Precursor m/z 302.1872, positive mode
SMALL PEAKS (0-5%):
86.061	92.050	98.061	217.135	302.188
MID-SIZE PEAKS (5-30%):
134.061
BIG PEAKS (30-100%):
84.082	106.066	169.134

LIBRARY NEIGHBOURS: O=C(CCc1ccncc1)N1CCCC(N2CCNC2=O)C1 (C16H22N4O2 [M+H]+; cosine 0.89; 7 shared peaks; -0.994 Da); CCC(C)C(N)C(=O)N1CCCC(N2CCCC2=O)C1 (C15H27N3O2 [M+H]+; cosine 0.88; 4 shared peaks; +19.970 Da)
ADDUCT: [M+H]+
NEUTRAL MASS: 301.1790
FORMULA: C17H23N3O2
DIAGNOSTIC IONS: 84.082 = tetrahydropyridinium (piperidine type)
SMILES: C1CCC(N2CCCC2=O)CN1C(=O)CCc1cccnc1
INSTRUMENT: Bruker timsTOF Pro 2
COLLISION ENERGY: 40 eV
CCS: 165.4
